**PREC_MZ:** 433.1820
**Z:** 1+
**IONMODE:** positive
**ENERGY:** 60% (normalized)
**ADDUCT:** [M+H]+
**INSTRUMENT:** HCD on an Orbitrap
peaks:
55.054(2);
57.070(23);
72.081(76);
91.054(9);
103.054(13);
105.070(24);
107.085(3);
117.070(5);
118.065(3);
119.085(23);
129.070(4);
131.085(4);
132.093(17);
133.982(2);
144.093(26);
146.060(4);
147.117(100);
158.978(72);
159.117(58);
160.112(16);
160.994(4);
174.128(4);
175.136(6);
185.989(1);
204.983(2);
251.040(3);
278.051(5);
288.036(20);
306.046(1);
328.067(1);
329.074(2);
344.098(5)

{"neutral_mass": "432.1751", "precursor_ion": "C22H30ClN4OS+", "fragments": "159.117 C12H15+; 158.978 C5H4ClN2S+; 147.117 C11H15+; 144.093 C11H12+; 72.081 C4H10N+", "diagnostic_ions": "91.054 = benzyl/tropylium; 57.070 = butyl cation", "formula": "C22H29ClN4OS", "rdbe": "10", "groups": "amide, tertiary amine, thioether, benzene ring, pyrrolidine, pyrimidine, aryl chloride", "smiles": "CSc1ncc(Cl)c(C(=O)NCC(c2ccc(C(C)(C)C)cc2)N2CCCC2)n1"}
